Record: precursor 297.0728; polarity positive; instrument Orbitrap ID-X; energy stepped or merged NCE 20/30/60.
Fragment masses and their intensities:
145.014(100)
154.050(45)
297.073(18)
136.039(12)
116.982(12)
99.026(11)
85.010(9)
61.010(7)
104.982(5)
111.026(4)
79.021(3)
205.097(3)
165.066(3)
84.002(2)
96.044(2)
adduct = [M+H-H2O]+
fragments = 145.014 C6H9S2+; 136.039 C7H6NO2+; 116.982 C4H5S2+; 111.026 C6H7S+; 104.982 C3H5S2+; 99.026 C5H7S+; 85.010 C4H5S+; 61.010 C2H5S+
formula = C13H18N2O3S2
rdbe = 6
groups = amide; alcohol; thioether; pyridine
name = N-[(6-hydroxy-1,4-dithiepan-6-yl)methyl]-1-methyl-2-oxo-1,2-dihydropyridine-3-carboxamide
smiles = Cn1cccc(C(=O)NCC2(O)CSCCSC2)c1=O
